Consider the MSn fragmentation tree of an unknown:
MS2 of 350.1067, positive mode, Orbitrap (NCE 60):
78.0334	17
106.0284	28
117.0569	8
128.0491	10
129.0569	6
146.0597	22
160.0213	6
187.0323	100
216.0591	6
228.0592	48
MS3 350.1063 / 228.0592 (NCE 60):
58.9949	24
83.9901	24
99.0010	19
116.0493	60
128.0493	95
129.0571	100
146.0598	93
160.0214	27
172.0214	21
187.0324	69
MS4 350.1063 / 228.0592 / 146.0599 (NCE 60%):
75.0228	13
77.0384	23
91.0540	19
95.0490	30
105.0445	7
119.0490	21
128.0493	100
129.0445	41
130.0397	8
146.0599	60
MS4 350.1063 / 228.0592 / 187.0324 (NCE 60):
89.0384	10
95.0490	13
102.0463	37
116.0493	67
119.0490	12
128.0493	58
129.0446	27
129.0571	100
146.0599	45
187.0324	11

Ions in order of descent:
C18H16N5OS+, minus C6H6N2O gives C12H10N3S+, minus C2H3N gives C10H7N2S+
ADDUCT	[M+H]+
FORMULA	C18H15N5OS
SMILES	Cc1nn2c(CNC(=O)c3cccnc3)c(-c3ccccc3)nc2s1
NAME	N-({2-METHYL-6-PHENYLIMIDAZO[2,1-B][1,3,4]THIADIAZOL-5-YL}METHYL)PYRIDINE-3-CARBOXAMIDE
